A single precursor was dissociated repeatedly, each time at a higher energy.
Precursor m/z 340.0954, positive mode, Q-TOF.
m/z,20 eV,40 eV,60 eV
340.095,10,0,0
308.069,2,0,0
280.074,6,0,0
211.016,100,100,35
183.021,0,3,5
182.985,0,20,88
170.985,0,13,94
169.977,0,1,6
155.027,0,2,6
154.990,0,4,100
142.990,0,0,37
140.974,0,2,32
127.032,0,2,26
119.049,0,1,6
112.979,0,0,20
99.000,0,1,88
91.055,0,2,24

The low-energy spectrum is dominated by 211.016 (C10H8ClO3+), the high-energy spectrum by 154.990 (C7H4ClO2+).
Question: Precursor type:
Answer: [M+H]+
Question: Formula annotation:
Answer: C16H18ClNO5
Question: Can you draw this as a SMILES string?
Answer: COC(=O)C1CCCN1C(=O)c1cc(Cl)c2c(c1)OCCCO2
